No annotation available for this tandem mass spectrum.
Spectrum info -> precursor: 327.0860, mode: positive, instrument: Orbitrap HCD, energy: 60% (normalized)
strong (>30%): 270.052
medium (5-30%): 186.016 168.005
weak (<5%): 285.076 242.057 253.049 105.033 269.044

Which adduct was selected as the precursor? [M+H]+
Losses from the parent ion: C2H2O (ketene) to 285.076
Give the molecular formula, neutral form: C18H14O6
Annotated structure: COc1c(OC(C)=O)cc(O)c2c(=O)cc(-c3ccccc3)oc12
